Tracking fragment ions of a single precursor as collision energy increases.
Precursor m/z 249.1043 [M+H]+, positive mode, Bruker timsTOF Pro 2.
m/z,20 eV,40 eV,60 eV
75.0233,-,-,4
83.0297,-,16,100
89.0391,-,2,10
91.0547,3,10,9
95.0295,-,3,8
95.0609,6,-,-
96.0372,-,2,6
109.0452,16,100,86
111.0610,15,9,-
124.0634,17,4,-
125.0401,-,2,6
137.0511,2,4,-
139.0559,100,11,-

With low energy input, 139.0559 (C8H8FO+) is the prominent product ion; with high energy input, 83.0297 (C5H4F+) is.
- What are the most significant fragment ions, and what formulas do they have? 139.0559 C8H8FO+; 124.0634 C6H8N2O+; 111.0610 C7H8F+; 109.0452 C7H6F+; 91.0547 C7H7+; 89.0391 C7H5+; 83.0297 C5H4F+
- Which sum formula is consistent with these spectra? C13H13FN2O2
- Structural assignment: Cc1ccc(OCc2nc(C3CC3)no2)cc1F
